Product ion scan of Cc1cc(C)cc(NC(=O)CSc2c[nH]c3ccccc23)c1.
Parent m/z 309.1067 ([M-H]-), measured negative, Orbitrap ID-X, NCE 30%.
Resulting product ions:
m/z 147.014: 1.00 [C8H5NS-]; 116.050: 0.49 [C8H6N-]; 275.118: 0.14; 160.022: 0.12 [C9H6NS-]; 162.037: 0.09 [C9H8NS-]; 188.017: 0.09 [C10H6NOS-]; 309.106: 0.06 [C18H17N2OS-]; 247.123: 0.03.
